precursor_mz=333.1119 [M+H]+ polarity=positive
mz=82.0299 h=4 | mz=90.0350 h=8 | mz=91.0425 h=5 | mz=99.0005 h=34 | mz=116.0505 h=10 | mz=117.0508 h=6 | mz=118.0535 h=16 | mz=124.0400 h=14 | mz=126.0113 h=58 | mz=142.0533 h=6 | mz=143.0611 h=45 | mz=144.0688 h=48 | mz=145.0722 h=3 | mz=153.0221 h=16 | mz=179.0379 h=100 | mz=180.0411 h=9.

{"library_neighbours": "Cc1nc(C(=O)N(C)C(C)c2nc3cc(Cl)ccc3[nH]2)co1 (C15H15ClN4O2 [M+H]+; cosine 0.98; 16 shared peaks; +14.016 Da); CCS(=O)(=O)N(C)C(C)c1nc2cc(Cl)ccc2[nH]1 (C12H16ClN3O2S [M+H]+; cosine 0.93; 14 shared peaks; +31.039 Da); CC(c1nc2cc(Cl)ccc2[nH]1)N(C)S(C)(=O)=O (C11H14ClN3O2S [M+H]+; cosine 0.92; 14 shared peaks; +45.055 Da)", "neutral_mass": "332.1040", "candidate_formulas": "C19H18F2OS (-0.1 ppm), C16H17ClN4O2 (+1.9 ppm), C22H17FS (+3.4 ppm); 81 CHNOPSFCl formulas within 10 ppm", "formula": "C16H17ClN4O2", "smiles": "Cc1nc(C(=O)N(C)C(C)c2nc3cc(Cl)ccc3[nH]2)c(C)o1", "name": "N-[1-(5-chloro-1H-1,3-benzodiazol-2-yl)ethyl]-N,2,5-trimethyl-1,3-oxazole-4-carboxamide", "instrument": "Bruker timsTOF Pro 2", "collision_energy": "60 eV", "ccs": "181.2"}
